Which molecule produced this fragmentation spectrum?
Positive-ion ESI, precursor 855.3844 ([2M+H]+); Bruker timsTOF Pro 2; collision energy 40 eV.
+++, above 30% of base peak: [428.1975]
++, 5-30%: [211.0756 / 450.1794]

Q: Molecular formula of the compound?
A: C26H25N3O3
Q: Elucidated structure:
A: O=C(c1cccc(OCc2ccccc2)c1)N1CCC(n2c(=O)[nH]c3ccccc32)CC1
